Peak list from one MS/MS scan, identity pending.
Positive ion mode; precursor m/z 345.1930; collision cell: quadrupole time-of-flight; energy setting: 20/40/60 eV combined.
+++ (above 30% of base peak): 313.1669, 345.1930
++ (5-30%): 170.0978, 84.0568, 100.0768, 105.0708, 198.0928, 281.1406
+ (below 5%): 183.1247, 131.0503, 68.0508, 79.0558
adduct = [M+H]+
neutral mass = 344.1848
precursor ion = C18H25N4O3+
formula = C18H24N4O3
smiles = COCc1cccc(CC(=O)N2CC(OC)CC2c2nncn2C)c1
name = 1-[(2S,4R)-4-methoxy-2-(4-methyl-4H-1,2,4-triazol-3-yl)pyrrolidin-1-yl]-2-[3-(methoxymethyl)phenyl]ethan-1-one
